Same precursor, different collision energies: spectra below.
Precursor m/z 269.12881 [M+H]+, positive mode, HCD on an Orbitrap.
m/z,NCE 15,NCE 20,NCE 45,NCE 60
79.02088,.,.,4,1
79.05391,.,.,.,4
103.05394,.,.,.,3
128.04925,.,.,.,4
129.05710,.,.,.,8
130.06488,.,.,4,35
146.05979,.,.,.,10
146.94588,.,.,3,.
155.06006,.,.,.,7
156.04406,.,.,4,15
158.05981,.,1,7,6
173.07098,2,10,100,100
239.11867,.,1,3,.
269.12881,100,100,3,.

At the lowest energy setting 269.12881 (C16H17N2O2+) is the base peak; at the highest, 173.07098 (C10H9N2O+) is.
- Empirical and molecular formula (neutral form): C16H16N2O2
- Which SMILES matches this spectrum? O=C(NC1C=CC(CO)C1)c1cccc2cnccc12
